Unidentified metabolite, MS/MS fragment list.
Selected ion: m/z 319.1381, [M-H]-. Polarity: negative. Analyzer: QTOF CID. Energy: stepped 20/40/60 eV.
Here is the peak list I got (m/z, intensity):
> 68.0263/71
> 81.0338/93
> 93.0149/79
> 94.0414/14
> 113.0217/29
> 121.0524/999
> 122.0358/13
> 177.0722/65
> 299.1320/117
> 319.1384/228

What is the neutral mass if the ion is [M-H]-? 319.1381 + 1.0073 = 320.1454 Da.
Formula: C16H18F2N4O, +1.6 ppm, RDBE 9 (one of 37 candidates at 10 ppm).
Interpretation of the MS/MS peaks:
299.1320 C16H16FN4O-, loss of hydrogen fluoride (FH)
121.0524 C5H5N4-, loss of C11H12F2O
93.0149 C6H2F-, loss of C10H15FN4O
68.0263 C2H2N3-, loss of C14H15F2NO
Product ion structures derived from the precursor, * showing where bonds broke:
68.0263 *c1nnc[nH]1
Final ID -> O=C(CCc1nnc[nH]1)NC1(c2ccc(F)cc2F)CCCC1 | C16H18F2N4O
